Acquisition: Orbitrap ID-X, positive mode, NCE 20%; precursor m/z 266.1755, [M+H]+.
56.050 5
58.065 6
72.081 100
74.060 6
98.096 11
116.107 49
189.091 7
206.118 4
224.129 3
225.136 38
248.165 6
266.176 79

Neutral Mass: 265.1678
Formula: C15H23NO3
Precursor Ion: C15H24NO3+
Rdbe: 5
Smiles: C=CCOc1ccccc1OCC(O)CNC(C)C
Name: oxprenolol
